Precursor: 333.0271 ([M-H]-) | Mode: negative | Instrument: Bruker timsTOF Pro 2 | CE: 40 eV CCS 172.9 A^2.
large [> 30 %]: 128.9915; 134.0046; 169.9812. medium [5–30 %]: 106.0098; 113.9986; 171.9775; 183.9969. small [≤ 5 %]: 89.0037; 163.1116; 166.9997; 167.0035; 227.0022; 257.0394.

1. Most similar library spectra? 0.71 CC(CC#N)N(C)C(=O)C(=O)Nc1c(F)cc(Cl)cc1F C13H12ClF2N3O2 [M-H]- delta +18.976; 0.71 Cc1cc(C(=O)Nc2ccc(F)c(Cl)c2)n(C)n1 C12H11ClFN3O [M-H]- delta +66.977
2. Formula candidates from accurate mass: C13H13ClF2N2O2S (-3.2 ppm), C14H11N2O6P (-3.3 ppm), C15H7N6O2P (-7.3 ppm), C13H16ClFN2OS2 (-9.8 ppm); 110 CHNOPSFCl formulas within 10 ppm
3. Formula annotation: C13H13ClF2N2O2S
4. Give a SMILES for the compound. CN(C(=O)C(=O)Nc1c(F)cc(Cl)cc1F)C1CCSC1
